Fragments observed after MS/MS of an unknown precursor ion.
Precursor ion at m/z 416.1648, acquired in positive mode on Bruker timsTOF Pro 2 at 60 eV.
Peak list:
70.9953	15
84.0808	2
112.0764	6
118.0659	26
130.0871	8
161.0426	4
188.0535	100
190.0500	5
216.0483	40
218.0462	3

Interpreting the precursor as [M+H]+ gives M = 416.1648 - 1.0073, i.e. 415.1575 Da.
144 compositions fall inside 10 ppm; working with C21H25N3O4S (+2.3 ppm; RDBE 11).
Taking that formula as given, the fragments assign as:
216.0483 C12H10NOS+, loss of C9H16N2O3
190.0500 C10H8NO3+, loss of C11H18N2OS
188.0535 C11H10NS+, loss of C10H16N2O4
130.0871 C6H12NO2+, loss of C15H14N2O2S
118.0659 C8H8N+, loss of C13H18N2O4S
112.0764 C6H10NO+, loss of C15H16N2O3S
The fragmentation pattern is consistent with Cc1ccc(-c2nc(CC(=O)N(C)CC(=O)N3CCC(C(=O)O)CC3)cs2)cc1, formula C21H25N3O4S.
